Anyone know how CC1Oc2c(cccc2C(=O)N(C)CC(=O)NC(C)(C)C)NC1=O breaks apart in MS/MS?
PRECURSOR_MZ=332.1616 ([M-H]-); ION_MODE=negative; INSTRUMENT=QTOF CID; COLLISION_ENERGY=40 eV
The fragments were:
MZ,Height,label
88.040,31,C3H6NO2-
143.026,16,C8H3N2O-
143.119,100,C7H15N2O-
156.033,25,C9H4N2O-
159.056,18,C9H7N2O-
161.048,16,C9H7NO2-
161.073,15,C9H9N2O-
187.052,33,C10H7N2O2-
189.067,19,C10H9N2O2-
205.099,47,C11H13N2O2-
215.083,12,C12H11N2O2-
219.078,11,C11H11N2O3-
233.093,28,C12H13N2O3-
233.129,18,C13H17N2O2-
261.126,11,C14H17N2O3-
304.167,24,C16H22N3O3-
Ion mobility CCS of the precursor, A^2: 184.3
